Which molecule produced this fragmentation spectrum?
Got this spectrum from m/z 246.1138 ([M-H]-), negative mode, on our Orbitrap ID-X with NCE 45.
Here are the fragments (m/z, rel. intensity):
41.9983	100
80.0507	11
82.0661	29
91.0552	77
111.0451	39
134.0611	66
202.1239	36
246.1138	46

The [M-H]- assignment implies a neutral mass of 246.1138 + 1.0073 = 247.1211 Da.
Q: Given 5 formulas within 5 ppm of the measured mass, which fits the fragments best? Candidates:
C14H17NO3 +0.9 ppm, 100%
C12H19F2NS +1.8 ppm, 33%
C7H17N7OS -1.8 ppm, 61%
C11H18FNO4 -3.7 ppm, 72%
C9H18ClN5O +4.4 ppm, 61%
We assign C14H17NO3, which fits the MS/MS peaks best (+0.9 ppm; RDBE = 7).
Fragment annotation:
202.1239 C13H16NO-, loss of carbon dioxide (CO2)
134.0611 C8H8NO-, loss of C6H8O2
111.0451 C6H7O2-, loss of C8H9NO
91.0552 C7H7-, loss of C7H9NO3
82.0661 C5H8N-, loss of C9H8O3
80.0507 C5H6N-, loss of C9H10O3
41.9983 CNO-, loss of C13H16O2; cyanate
Each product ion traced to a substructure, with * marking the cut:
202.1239 *C1CCC(NC(=O)c2cccc(C)c2)C1
134.0611 *NC(=O)c1cccc(C)c1
111.0451 *C1CCC(C(=O)O)C1
91.0552 *c1cccc(C)c1
Everything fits Cc1cccc(C(=O)NC2CCC(C(=O)O)C2)c1, a C14H17NO3 molecule.
